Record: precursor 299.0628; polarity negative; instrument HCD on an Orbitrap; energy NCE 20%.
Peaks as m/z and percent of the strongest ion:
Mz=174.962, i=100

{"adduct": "[M-H]-", "neutral_mass": "300.0699", "formula": "C13H17ClN2O2S", "smiles": "c1cc(S(=O)(=O)NN=C2CCCCCC2)ccc1Cl", "name": "4-chloro-N'-cycloheptylidenebenzenesulfonohydrazide"}
